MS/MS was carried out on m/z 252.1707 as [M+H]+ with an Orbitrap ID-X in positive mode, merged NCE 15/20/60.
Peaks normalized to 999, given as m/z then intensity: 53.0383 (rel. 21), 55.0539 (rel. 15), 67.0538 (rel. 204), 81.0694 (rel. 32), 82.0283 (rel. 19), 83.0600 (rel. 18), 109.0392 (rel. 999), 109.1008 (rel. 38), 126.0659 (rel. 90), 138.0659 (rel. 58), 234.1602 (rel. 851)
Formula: C13H21N3O2
Smiles: Cn1cc(C(=O)NCC2(O)CCCCCC2)cn1
